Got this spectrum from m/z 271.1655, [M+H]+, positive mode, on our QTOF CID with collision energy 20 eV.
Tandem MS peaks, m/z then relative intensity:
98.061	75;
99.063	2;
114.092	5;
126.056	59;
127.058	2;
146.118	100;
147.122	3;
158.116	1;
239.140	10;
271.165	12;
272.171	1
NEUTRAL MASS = 270.1580
CANDIDATE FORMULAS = C13H22N2O4 (+1.0 ppm), C14H23FN2S (+6.0 ppm), C13H25ClF2O (+7.5 ppm); 12 CHNOPSFCl formulas within 10 ppm
FORMULA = C13H22N2O4
SMILES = COCC1CC(OC)CN1C(=O)CN1CCCC1=O
NAME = 1-{2-[(2S,4R)-4-methoxy-2-(methoxymethyl)pyrrolidin-1-yl]-2-oxoethyl}pyrrolidin-2-one
